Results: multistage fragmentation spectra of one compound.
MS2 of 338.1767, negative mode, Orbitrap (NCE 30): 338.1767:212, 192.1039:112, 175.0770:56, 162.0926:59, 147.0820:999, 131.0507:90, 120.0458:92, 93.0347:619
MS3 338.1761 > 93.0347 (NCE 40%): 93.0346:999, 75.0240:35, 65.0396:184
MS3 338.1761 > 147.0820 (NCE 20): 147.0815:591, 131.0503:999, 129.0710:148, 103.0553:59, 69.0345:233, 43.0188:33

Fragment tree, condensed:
C21H24NO3- -(C15H19NO2)-> C6H5O-
C21H24NO3- -(C11H13NO2)-> C10H11O-
- Which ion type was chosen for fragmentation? [M-H]-
- State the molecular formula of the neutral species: C21H25NO3
- What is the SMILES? CC(O)(CCc1ccccc1)C(=O)NC1CCCOc2ccccc21
